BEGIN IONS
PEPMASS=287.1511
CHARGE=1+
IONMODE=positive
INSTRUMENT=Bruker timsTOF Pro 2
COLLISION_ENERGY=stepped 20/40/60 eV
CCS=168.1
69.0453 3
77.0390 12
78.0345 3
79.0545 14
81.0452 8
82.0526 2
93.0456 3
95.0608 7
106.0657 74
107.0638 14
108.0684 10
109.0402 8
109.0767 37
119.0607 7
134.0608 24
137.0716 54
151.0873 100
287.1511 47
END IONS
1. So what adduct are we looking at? [M+H]+
2. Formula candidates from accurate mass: C15H18N4O2 (+3.0 ppm), C10H24FN2O4P (-6.8 ppm), C12H22N4O2S (-8.8 ppm); 23 CHNOPSFCl formulas within 10 ppm
3. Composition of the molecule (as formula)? C15H18N4O2
4. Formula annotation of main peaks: 151.0873 C8H11N2O+; 137.0716 C7H9N2O+; 106.0657 C7H8N+
5. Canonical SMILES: Cc1ccc(C(=O)NC2(c3ncc[nH]3)CCOC2)nc1C
6. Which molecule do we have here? N-[3-(1H-imidazol-2-yl)oxolan-3-yl]-5,6-dimethylpyridine-2-carboxamide
